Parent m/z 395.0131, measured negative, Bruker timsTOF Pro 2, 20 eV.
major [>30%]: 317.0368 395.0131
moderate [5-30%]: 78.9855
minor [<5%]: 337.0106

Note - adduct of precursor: [M-H]-
Which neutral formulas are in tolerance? C15H2F6N6O (+2.4 ppm), C13H17ClN2O6S2 (-3.2 ppm), C14H15ClF2N2O3S2 (+5.8 ppm), C10H14ClN6O5PS (+7.9 ppm); 243 CHNOPSFCl formulas within 10 ppm
Write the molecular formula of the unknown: C13H17ClN2O6S2
What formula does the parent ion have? C13H16ClN2O6S2-
Identify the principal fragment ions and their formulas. 317.0368 C12H14ClN2O4S-; 78.9855 CH3O2S-
Structure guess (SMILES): CS(=O)(=O)N(CC(=O)O)CC1CN(C(=O)c2sccc2Cl)CCO1
Assigned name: 2-(N-{[4-(3-chlorothiophene-2-carbonyl)morpholin-2-yl]methyl}methanesulfonamido)acetic acid
